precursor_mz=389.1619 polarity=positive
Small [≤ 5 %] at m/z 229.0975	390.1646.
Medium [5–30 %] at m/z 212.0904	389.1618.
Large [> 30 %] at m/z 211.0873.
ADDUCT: [M+H]+
NEUTRAL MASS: 388.1535
FORMULA: C22H20N4O3
SMILES: NC(=O)C1CN(C(=O)c2cc(C3CC3)nn2-c2ccccc2)c2ccccc2O1
INSTRUMENT: Bruker timsTOF Pro 2
COLLISION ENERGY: 20 eV
CCS: 193.2
